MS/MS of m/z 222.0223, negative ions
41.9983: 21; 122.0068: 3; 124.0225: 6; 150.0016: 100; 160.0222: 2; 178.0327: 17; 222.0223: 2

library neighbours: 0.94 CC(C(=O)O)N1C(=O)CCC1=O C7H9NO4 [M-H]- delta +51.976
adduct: [M-H]-
formula: C10H9NO3S
smiles: O=C1CCSc2ccc(C(=O)O)cc2N1
instrument: Orbitrap ID-X, MSn scans merged into one pseudo-MS2
collision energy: merged NCE 20/30/40/60
